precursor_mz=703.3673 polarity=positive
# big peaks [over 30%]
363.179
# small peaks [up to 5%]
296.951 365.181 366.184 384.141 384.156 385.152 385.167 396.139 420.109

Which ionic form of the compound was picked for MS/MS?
[2M+Na]+
Molecular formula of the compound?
C19H24N4O2
Instrument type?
Bruker timsTOF Pro 2
Energy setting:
40 eV
Collision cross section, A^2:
251.4
